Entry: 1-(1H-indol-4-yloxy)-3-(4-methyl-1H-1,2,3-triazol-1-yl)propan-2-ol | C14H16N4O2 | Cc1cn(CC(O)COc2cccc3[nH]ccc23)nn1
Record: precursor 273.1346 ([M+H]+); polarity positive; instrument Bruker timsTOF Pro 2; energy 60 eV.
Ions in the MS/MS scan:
BIG PEAKS (30-100%)	104.0499 [C7H6N+] 116.0511 [C8H6N+] 84.0564 [C3H6N3+] 91.0549 117.0576 [C8H7N+] 89.0393 115.0545 77.0391 [C6H5+]
MID-SIZE PEAKS (5-30%)	143.0733 [C10H9N+] 118.0652 [C8H8N+] 117.0703 96.0564 [C4H6N3+] 133.0530 127.0548 144.0806 [C10H10N+] 78.0346
CCS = 161.7
